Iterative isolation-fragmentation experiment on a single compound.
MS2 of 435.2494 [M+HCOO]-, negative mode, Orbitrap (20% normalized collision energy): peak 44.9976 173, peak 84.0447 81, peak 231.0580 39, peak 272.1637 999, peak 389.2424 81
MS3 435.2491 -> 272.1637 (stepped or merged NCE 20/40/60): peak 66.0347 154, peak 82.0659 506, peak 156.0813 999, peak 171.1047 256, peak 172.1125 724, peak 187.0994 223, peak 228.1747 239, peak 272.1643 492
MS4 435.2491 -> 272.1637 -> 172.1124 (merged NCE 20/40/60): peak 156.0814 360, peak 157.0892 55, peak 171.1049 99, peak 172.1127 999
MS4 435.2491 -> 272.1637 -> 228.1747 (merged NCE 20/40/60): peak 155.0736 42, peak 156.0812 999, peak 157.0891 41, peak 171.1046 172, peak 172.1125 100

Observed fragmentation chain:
C23H35N2O6- -(C6H13NO4)-> C17H22NO2- -(C5H8O2)-> C12H14N-
C23H35N2O6- -(C6H13NO4)-> C17H22NO2- -(CO2)-> C16H22N-
Question: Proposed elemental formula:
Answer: C22H34N2O4
Question: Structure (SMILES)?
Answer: N(CCCC(=O)OC)C(=O)C(CC(C)C)NC(=O)c1ccc(C(C)(C)C)cc1
